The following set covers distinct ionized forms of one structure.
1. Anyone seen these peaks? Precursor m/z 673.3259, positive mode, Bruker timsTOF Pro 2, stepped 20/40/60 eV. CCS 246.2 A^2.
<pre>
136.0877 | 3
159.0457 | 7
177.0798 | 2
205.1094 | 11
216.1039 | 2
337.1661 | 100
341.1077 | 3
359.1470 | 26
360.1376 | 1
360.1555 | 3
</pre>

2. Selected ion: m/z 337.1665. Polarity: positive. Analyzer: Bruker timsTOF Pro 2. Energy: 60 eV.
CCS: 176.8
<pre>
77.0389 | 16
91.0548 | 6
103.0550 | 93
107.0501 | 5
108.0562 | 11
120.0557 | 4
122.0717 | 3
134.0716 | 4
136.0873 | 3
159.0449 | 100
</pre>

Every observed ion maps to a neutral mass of 336.1593 from 673.3259 as [2M+H]+, 336.1592 from 337.1665 as [M+H]+.
formula: C19H20N4O2
fragments: from the [M+H]+ precursor, 159.0449 C10H7O2+, 108.0562 C5H6N3+, 103.0550 C8H7+, 91.0548 C7H7+, 77.0389 C6H5+
smiles: Cc1cccc2cc(C(=O)N3CCCN(c4cccnn4)CC3)oc12
